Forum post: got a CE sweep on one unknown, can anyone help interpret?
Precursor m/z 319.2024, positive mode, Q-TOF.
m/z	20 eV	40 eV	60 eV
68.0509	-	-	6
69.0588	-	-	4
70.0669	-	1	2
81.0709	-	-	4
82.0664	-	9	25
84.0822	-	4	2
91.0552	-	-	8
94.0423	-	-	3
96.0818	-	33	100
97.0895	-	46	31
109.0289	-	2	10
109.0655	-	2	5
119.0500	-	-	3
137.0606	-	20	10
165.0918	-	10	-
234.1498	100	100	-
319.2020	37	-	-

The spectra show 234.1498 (C14H20NO2+) as the strongest signal at low energy, with 96.0818 (C6H10N+) taking its place at high energy.
{"adduct": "[M+H]+", "fragments": "234.1498 C14H20NO2+, 137.0606 C8H9O2+, 97.0895 C6H11N+, 96.0818 C6H10N+, 82.0664 C5H8N+", "formula": "C18H26N2O3", "smiles": "C(CN1CCCC1C(=O)NC1CC1)Oc1ccc(OCC)cc1", "name": "N-cyclopropyl-1-[2-(4-ethoxyphenoxy)ethyl]pyrrolidine-2-carboxamide"}
